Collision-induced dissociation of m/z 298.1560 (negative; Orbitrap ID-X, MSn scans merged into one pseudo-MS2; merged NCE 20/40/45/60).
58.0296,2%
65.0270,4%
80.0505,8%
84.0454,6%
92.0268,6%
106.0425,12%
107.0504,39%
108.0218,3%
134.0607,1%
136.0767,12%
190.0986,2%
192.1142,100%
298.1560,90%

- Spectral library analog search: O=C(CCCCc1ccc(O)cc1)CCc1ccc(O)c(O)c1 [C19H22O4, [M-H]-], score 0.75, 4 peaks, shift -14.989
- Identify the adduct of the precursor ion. [M-H]-
- Give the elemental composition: C17H21N3O2
- Formula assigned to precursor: C17H20N3O2-
- Assign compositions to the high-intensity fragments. 192.1142 C10H14N3O-; 136.0767 C8H10NO-; 107.0504 C7H7O-; 106.0425 C7H6O-; 80.0505 C5H6N-
- Predicted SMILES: CN(Cc1cccc(O)c1)C(=O)C1CCc2cnn(C)c2C1
